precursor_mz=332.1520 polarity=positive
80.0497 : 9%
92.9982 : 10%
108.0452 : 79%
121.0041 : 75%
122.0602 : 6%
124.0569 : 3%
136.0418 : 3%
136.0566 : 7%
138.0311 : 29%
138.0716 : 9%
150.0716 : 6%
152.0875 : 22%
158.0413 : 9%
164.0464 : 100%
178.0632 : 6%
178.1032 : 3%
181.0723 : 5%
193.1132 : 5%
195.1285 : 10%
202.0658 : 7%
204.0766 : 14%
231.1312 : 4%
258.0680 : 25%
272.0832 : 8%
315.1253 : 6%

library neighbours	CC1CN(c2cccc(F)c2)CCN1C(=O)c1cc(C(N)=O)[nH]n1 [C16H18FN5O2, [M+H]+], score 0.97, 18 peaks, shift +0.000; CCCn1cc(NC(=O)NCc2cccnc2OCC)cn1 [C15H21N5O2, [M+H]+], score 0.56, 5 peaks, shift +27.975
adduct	[M+NH4]+
neutral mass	314.1179
formula	C16H15FN4O2
fragments	204.0766 C10H10N3O2+; 164.0464 C7H6N3O2+; 138.0716 C8H9FN+
smiles	CCc1ncc(NC(=O)C(=O)N2CCc3cccc(F)c32)cn1
instrument	Bruker timsTOF Pro 2
collision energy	40 eV
ccs	182.7
